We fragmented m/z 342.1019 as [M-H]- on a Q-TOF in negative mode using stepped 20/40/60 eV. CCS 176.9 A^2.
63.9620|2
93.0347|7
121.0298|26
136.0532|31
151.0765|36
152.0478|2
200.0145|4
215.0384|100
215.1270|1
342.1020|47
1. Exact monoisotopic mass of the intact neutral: 343.1090
2. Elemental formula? C15H21NO6S
3. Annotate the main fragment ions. 215.0384 C9H11O4S-, 151.0765 C9H11O2-, 136.0532 C8H8O2-, 93.0347 C6H5O-
4. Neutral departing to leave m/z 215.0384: C6H9NO2
5. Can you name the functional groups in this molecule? carboxylic acid, methoxy, sulfonamide, benzene ring, piperidine
6. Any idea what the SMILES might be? COc1cc(C)c(S(=O)(=O)N2CCCCC2C(=O)O)cc1OC
